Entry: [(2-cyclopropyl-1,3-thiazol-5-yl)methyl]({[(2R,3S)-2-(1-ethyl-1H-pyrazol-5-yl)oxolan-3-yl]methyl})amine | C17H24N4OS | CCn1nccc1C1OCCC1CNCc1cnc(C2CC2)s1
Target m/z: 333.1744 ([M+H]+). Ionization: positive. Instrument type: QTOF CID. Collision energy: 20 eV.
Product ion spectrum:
[138.0379,999] = C7H8NS+, [333.1747,220] = C17H25N4OS+, [304.1479,215] = C16H22N3OS+, [167.1190,121] = C9H15N2O+, [167.0645,76] = C8H11N2S+, [126.0381,35] = C6H8NS+
